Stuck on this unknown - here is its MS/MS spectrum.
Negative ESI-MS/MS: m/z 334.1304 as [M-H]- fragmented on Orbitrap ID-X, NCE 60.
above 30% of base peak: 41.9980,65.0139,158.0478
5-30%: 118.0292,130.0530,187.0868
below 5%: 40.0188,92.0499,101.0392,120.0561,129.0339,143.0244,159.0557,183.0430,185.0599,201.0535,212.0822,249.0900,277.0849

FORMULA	C18H17N5O2
SMILES	CCOc1cccc(-c2cc(C(=O)NN=Cc3cccnc3)[nH]n2)c1
